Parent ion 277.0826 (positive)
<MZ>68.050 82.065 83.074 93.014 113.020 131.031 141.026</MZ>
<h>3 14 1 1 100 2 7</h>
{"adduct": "[M+H]+", "neutral_mass": "276.0744", "formula": "C11H14F2N2O2S", "fragments": "113.020 C6H3F2+; 82.065 C5H8N+; 68.050 C4H6N+", "rdbe": "5", "groups": "primary amine, sulfonamide, benzene ring, pyrrolidine, aryl fluoride", "smiles": "NCC1CCN(S(=O)(=O)c2cc(F)cc(F)c2)C1", "name": "1-[1-(3,5-difluorobenzenesulfonyl)pyrrolidin-3-yl]methanamine", "instrument": "Bruker timsTOF Pro 2", "collision_energy": "60 eV"}
